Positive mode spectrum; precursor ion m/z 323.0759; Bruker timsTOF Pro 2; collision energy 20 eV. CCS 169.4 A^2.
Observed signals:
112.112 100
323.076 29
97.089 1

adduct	[M+H-H2O]+
neutral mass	340.0786
formula	C15H21BrN2O2
smiles	CC(C)(O)C1CCCN1C(=O)NCc1ccc(Br)cc1
